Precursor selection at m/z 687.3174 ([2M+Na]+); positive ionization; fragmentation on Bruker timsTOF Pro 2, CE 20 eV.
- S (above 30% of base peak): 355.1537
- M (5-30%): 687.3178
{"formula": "C20H20N4O"}
